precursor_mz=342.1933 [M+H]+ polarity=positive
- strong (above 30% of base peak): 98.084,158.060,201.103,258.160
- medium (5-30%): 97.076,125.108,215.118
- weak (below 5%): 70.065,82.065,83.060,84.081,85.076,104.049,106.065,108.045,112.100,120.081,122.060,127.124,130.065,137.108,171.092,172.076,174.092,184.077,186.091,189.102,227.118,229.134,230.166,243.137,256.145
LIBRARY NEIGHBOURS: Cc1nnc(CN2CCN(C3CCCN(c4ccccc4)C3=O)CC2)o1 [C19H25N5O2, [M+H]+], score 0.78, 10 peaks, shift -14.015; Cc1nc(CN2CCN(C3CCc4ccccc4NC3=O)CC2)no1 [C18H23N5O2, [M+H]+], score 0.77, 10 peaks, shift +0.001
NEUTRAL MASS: 341.1852
FORMULA: C18H23N5O2
SMILES: Cc1nnc(CN2CCN(C3CCN(c4ccccc4)C3=O)CC2)o1
INSTRUMENT: Bruker timsTOF Pro 2
COLLISION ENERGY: 40 eV
CCS: 181.5
